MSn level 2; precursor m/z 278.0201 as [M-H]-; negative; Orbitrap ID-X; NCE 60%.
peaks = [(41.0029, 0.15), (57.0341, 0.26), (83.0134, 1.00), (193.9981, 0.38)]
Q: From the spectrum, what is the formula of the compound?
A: C11H9ClF3NO2
Q: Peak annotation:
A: 193.9981 C7H4ClF3N-; 83.0134 C4H3O2-; 57.0341 C3H5O-; 41.0029 C2HO-
Q: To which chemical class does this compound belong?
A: Trifluoromethylbenzenes
Q: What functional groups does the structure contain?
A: amide; ketone; benzene ring; trifluoromethyl; aryl chloride
Q: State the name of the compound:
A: Fasentin
Q: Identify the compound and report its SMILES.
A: CC(=O)CC(=O)Nc1ccc(Cl)c(C(F)(F)F)c1
